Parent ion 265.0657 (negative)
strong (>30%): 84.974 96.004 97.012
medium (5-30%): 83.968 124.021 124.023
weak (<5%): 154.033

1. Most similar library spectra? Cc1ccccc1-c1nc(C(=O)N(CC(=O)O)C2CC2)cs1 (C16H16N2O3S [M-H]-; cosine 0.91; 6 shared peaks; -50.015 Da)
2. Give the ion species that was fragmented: [M-H]-
3. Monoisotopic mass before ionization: 266.0725
4. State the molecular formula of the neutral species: C12H14N2O3S
5. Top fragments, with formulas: 154.033 C7H8NOS-, 124.023 C6H6NS-, 96.004 C5H4S-
6. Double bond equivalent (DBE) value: 7
7. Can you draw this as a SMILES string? O=C(O)CN(C(=O)c1csc(C2CC2)n1)C1CC1
8. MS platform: Bruker timsTOF Pro 2
9. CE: 60 eV
10. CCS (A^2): 167.0
